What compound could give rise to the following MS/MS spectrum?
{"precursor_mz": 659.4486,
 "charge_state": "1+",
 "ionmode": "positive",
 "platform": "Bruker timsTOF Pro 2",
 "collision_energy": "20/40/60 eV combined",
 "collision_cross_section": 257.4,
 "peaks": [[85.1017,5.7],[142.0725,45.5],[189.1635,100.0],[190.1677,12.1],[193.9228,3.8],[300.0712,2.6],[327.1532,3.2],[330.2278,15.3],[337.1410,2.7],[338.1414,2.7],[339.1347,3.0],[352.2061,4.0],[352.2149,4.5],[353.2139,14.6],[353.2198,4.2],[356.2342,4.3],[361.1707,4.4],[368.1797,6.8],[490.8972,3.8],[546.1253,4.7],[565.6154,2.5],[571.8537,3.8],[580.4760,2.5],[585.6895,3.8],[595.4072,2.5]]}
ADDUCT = [2M+H]+
FORMULA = C18H27N5O
SMILES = c1(CC(C)C)ccc(C(NC(=O)Nc2ncn(C)n2)C(C)C)cc1
